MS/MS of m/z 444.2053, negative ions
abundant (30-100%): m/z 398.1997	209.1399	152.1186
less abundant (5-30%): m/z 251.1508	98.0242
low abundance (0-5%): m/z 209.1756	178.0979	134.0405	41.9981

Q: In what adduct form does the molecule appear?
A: [M+HCOO]-
Q: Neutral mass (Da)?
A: 399.2071
Q: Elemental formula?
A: C21H26FN5O2
Q: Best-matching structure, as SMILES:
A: CC(=O)NC(Cc1c[nH]c2cc(F)ccc12)C(=O)Nc1cc(CC(C)(C)C)[nH]n1
Q: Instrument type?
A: Orbitrap ID-X
Q: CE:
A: merged NCE 15/20/60
